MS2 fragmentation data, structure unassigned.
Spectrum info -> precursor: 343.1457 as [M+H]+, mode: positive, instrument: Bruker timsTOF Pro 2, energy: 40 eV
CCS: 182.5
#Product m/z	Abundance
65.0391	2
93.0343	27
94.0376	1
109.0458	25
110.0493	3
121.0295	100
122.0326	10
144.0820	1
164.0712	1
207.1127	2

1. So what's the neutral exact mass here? 342.1380
2. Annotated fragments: 109.0458 C7H6F+
3. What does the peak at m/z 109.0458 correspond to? C7H6F+
4. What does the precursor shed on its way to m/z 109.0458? C12H14N2O3
5. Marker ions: 109.0458 = fluorobenzyl
6. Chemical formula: C19H19FN2O3
7. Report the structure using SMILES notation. O=C(Cc1ccccc1F)N1CCN(C(=O)c2cccc(O)c2)CC1
8. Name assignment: 2-(2-fluorophenyl)-1-[4-(3-hydroxybenzoyl)piperazin-1-yl]ethan-1-one
